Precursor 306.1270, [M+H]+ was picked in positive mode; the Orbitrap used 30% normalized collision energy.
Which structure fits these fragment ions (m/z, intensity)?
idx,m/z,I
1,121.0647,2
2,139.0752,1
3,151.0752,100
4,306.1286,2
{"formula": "C15H19N3O2S", "precursor_ion": "C15H20N3O2S+", "fragments": "151.0752 C9H11O2+", "rdbe": "8", "groups": "methoxy; thioether; benzene ring; pyrimidine", "smiles": "COc1ccc(CNc2nc(SC)ncc2C)c(OC)c1"}
